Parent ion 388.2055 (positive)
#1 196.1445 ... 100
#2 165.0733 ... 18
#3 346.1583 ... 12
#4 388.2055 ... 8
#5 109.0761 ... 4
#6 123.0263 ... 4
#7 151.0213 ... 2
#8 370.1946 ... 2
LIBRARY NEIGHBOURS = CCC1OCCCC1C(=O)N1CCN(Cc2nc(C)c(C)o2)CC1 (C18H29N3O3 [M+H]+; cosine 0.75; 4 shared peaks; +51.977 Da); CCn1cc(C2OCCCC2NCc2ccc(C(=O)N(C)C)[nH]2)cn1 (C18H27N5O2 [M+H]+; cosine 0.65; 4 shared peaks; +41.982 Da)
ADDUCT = [M+H]+
NEUTRAL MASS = 387.1980
FORMULA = C21H29N3O2S
FRAGMENTS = 346.1583 C18H24N3O2S+, 196.1445 C10H18N3O+, 165.0733 C10H13S+, 123.0263 C7H7S+, 109.0761 C6H9N2+
SMILES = CC(C)Sc1ccc(CC(=O)N2CCC(c3nnc(C(C)C)o3)CC2)cc1
INSTRUMENT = Orbitrap ID-X
COLLISION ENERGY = NCE 30%
